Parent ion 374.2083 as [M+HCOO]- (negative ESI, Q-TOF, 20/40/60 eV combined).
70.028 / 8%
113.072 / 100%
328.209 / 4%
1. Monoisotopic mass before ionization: 329.2103
2. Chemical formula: C19H27N3O2
3. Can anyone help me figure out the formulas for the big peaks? 113.072 C5H9N2O-
4. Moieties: amide, urea, benzene ring, pyrrolidine
5. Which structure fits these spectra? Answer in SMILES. Cc1cccc(C2(CNC(=O)N3CCC(C(N)=O)C3)CCCC2)c1
